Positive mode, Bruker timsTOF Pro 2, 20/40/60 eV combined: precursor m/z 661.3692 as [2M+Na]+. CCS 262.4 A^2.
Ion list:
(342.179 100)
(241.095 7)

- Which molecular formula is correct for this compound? C17H25N3O3
- Propose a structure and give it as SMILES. CC(C)(C)NC(=O)c1cccc(NC(=O)N2CCCC(O)C2)c1
